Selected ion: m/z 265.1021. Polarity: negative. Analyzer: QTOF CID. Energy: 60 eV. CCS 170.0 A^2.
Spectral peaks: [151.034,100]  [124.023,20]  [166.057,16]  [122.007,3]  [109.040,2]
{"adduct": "[M-H]-", "formula": "C13H18N2O2S", "name": "N-{4,4-dimethyl-4H,5H,6H-cyclopenta[d][1,3]thiazol-2-yl}-3-methyloxetane-3-carboxamide", "smiles": "C1Cc2sc(NC(=O)C3(C)COC3)nc2C1(C)C"}
